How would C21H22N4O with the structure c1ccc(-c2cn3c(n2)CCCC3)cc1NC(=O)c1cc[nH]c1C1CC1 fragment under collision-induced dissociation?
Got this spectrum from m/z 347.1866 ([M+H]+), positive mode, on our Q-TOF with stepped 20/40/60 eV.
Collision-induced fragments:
77.039   6.2 | 79.054   12.4 | 80.051   5.5 | 93.057   2.1 | 106.065   40.6 | 108.081   8.3 | 133.076   2.2 | 134.060   14.9 | 172.088   4.2 | 173.095   5.0 | 197.108   3.5 | 198.066   2.2 | 199.073   2.3 | 214.134   51.3 | 240.113   21.3 | 347.188   100.0
Ion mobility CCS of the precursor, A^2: 195.4
